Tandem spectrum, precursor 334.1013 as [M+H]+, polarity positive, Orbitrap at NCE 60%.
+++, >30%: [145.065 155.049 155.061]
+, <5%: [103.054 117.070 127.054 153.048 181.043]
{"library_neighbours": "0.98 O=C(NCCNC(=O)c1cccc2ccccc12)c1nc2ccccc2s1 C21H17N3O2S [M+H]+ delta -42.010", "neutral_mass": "333.0936", "candidate_formulas": "C19H15N3OS (+1.3 ppm), C8H18ClF2N7OS (-3.0 ppm), C10H21ClFN3O4S (+4.5 ppm); 36 CHNOPSFCl formulas within 5 ppm", "formula": "C19H15N3OS", "rdbe": "14", "smiles": "Cc1cc(C)c2sc(NC(=O)c3ccc4ccccc4c3)nc2n1"}
